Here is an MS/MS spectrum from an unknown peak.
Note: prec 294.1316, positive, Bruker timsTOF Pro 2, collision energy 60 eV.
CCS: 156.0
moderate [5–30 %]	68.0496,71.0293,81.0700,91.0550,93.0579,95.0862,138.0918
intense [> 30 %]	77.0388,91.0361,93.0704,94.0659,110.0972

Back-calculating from [M+H]+, 294.1316 - 1.0073 yields a neutral mass of 293.1243 Da.
Accurate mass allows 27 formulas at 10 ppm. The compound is C13H18F3NO3 (+1.5 ppm, 4 rings plus double bonds).
Sub-formulas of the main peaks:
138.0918 C8H12NO+, loss of C5H7F3O2
110.0972 C7H12N+, loss of C6H7F3O3
95.0862 C7H11+, loss of C6H8F3NO3
93.0704 C7H9+, loss of C6H10F3NO3
91.0361 C4H5F2+, loss of C9H14FNO3
81.0700 C6H9+, loss of C7H10F3NO3
77.0388 C6H5+, loss of C7H14F3NO3
71.0293 C4H4F+, loss of C9H15F2NO3
68.0496 C4H6N+, loss of C9H13F3O3
Putative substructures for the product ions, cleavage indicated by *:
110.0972 *C1CC2CCC1N(*)C2
Compound: CC(CC(=O)N1CC2CCC1C(C(=O)O)C2)C(F)(F)F; Formula: C13H18F3NO3
